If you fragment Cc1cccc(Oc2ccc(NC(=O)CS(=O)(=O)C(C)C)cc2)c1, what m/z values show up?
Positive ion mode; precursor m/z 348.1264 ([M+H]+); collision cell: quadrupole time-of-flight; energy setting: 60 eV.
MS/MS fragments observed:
{91.055, 714} [C7H7+] {93.058, 561} [C6H7N+] {133.053, 300} [C8H7NO+] {141.071, 212} [C11H9+] {153.071, 297} [C12H9+] {154.078, 999} [C12H10+] {169.102, 485} {197.097, 746}
Ion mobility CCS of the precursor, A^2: 190.7
